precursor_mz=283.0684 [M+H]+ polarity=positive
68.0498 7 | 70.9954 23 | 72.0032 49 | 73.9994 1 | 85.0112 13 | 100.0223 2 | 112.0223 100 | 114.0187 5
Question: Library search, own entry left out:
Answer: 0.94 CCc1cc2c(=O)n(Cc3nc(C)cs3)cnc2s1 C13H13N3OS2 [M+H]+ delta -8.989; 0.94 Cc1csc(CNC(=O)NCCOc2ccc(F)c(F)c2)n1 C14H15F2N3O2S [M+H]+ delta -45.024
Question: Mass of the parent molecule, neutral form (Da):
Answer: 282.0609
Question: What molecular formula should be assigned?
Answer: C11H14N4OS2
Question: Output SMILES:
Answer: Cc1csc(CNC(=O)NCc2nc(C)cs2)n1
Question: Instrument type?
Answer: Bruker timsTOF Pro 2
Question: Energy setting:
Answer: 60 eV
Question: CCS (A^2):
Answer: 161.3
